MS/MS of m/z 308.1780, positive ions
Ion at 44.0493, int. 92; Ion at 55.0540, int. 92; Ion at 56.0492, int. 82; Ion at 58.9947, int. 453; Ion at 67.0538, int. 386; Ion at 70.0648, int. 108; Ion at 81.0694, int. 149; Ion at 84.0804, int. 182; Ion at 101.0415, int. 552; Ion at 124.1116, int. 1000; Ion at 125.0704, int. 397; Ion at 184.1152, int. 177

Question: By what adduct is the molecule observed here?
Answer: [M+H]+
Question: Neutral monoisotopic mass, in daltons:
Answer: 307.1718
Question: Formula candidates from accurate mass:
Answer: C13H23F2N3O3 (-0.1 ppm), C9H22FN9S (+1.4 ppm), C17H26NO2P (+2.0 ppm), C15H27ClFNO2 (-2.3 ppm), C16H25N3OS (-3.6 ppm); 8 CHNOPSFCl formulas within 5 ppm
Question: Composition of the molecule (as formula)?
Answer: C16H25N3OS
Question: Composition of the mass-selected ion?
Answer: C16H26N3OS+
Question: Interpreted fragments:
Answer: 125.0704 C6H9N2O+; 124.1116 C8H14N+; 101.0415 C5H9S+; 67.0538 C5H7+; 58.9947 C2H3S+
Question: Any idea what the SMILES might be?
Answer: CCc1cnc(OC2CCN(C3CCSCC3)CC2)nc1
Question: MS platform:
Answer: Orbitrap ID-X
Question: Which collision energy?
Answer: NCE 60%
